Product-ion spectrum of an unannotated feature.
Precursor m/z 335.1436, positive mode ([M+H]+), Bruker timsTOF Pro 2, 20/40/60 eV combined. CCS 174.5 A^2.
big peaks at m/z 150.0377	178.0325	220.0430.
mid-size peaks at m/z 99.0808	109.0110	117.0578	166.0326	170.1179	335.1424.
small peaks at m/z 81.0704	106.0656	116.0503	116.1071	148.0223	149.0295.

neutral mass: 334.1351
precursor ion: C17H23N2O3S+
formula: C17H22N2O3S
groups: amide, lactam, thioether, benzene ring
smiles: CC(NC(=O)CCN1C(=O)CSc2ccccc21)C1CCCO1
